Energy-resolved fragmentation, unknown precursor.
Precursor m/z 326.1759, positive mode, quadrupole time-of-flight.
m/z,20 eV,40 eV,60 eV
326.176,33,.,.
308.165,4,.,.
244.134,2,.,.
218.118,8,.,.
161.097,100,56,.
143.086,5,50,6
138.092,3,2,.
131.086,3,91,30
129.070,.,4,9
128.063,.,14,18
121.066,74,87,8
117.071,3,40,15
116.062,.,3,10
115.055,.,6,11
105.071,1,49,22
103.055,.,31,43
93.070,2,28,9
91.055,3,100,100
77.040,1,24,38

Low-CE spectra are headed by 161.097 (C11H13O+); high-CE spectra are headed by 91.055 (C7H7+).
- Ion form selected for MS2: [M+H]+
- Product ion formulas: 161.097 C11H13O+; 143.086 C11H11+; 131.086 C10H11+; 128.063 C10H8+; 121.066 C8H9O+; 117.071 C9H9+; 115.055 C9H7+; 105.071 C8H9+
- Molecular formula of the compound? C20H23NO3
- Compound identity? 5-(4-phenyloxane-4-carbonyl)-4H,5H,6H,7H,8H-furo[3,2-c]azepine
- Structure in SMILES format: O=C(N1CCCc2occc2C1)C1(c2ccccc2)CCOCC1
